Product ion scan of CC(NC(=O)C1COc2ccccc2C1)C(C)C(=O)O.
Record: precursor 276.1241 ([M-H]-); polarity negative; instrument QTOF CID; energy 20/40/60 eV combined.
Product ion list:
116.0716 / 19
131.0501 / 2
133.0660 / 100
146.0612 / 6
158.0614 / 4
176.0717 / 48
276.1241 / 68
Collision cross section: 169.7
